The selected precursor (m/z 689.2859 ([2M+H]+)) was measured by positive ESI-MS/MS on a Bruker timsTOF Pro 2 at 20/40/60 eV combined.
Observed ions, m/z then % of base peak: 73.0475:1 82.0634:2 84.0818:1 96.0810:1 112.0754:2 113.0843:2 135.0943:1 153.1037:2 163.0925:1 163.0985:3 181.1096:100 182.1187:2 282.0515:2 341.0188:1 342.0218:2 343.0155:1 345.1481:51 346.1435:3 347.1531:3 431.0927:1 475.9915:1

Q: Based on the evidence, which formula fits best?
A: C16H17FN6O2
Q: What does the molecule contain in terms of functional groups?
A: alcohol, tertiary amine, benzene ring, pyrrolidine, aryl fluoride
Q: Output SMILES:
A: OC1(Cn2ccnn2)CCN(Cc2nc(-c3ccccc3F)no2)C1
Q: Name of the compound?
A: 1-{[3-(2-fluorophenyl)-1,2,4-oxadiazol-5-yl]methyl}-3-[(1H-1,2,3-triazol-1-yl)methyl]pyrrolidin-3-ol
